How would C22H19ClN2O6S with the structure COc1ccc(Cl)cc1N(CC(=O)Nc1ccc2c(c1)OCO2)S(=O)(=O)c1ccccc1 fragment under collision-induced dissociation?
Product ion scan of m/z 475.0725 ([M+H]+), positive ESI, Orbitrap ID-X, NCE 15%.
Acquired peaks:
170.037 -> 408
310.030 -> 20
334.071 -> 1000
475.071 -> 20
